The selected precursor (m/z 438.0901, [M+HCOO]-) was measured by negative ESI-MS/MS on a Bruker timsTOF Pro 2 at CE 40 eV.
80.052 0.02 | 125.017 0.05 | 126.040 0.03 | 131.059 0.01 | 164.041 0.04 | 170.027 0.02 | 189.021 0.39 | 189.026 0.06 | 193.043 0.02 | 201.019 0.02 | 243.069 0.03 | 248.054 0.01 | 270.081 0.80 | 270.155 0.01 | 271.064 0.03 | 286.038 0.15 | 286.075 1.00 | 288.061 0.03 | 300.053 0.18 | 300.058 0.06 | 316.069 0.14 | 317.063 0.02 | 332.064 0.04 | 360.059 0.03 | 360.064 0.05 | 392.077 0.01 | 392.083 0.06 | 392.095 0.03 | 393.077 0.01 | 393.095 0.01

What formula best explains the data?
C18H20ClN3O3S
Which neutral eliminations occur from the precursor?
CH2O2 (formic acid from the adduct) to 392.083
RDBE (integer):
10
What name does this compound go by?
methyl 4-{1-[(2-chlorophenyl)methyl]-1H-pyrazole-4-amido}thiane-4-carboxylate
Molecular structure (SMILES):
COC(=O)C1(NC(=O)c2cnn(Cc3ccccc3Cl)c2)CCSCC1
